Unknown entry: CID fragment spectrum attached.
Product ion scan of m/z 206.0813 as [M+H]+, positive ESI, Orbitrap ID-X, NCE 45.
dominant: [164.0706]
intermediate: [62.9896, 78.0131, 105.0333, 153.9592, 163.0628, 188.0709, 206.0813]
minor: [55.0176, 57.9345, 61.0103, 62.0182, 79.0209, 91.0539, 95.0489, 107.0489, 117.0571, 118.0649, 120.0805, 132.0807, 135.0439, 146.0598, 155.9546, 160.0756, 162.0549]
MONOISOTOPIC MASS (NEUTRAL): 205.0739. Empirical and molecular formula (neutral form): C11H11NO3. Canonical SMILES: CN1C(=O)CCc2ccc(C(=O)O)cc21.
